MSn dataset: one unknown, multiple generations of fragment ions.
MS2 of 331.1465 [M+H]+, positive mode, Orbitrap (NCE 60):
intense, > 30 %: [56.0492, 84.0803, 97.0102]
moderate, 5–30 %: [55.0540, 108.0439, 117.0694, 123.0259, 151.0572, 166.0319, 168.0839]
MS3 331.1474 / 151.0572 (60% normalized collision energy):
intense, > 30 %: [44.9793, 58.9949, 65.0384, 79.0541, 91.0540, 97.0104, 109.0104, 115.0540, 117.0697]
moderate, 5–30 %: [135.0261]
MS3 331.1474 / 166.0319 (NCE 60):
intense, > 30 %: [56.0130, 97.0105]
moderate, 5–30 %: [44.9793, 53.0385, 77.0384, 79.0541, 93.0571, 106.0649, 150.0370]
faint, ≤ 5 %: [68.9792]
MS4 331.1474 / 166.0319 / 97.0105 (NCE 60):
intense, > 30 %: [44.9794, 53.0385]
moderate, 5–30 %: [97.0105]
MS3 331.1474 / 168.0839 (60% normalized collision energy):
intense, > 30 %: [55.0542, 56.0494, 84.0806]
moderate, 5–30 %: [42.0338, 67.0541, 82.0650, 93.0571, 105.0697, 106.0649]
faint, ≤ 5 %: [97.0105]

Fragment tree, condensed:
C18H23N2O2S+, minus C9H12N2O2 gives C9H11S+
C18H23N2O2S+, minus C10H15NO gives C8H8NOS+, minus C3H3NO gives C5H5S+
C18H23N2O2S+, minus C9H9NO2 gives C9H14NS+
State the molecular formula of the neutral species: C18H22N2O2S
Translate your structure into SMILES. CCOc1ccc(NC(=O)N2CCC(c3cccs3)CC2)cc1
Which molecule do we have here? N-(4-ethoxyphenyl)-4-(thiophen-2-yl)piperidine-1-carboxamide
